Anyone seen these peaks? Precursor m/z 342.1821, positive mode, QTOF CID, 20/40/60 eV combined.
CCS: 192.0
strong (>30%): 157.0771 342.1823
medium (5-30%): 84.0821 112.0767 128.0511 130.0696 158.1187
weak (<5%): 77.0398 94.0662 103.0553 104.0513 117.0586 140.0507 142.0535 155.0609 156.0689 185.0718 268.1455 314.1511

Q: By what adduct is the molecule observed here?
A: [M+H]+
Q: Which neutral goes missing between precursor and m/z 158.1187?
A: C11H8N2O
Q: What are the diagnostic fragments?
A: 84.0821 = tetrahydropyridinium (piperidine type), 77.0398 = phenyl
Q: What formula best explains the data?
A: C19H23N3O3
Q: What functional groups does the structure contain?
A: ester; amide; benzene ring; piperidine; pyrazole
Q: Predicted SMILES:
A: CCOC(=O)C1CCN(C(=O)Cc2cnn(-c3ccccc3)c2)CC1
